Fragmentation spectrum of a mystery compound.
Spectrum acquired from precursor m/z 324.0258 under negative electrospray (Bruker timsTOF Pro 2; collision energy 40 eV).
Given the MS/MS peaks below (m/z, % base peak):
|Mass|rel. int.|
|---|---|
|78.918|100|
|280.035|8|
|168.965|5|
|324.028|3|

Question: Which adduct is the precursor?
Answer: [M-H]-
Question: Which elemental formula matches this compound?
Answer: C14H16BrNO3
Question: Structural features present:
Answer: carboxylic acid; amide; benzene ring; piperidine; aryl bromide
Question: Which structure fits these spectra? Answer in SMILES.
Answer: Cc1ccc(Br)cc1C(=O)N1CCCC(C(=O)O)C1
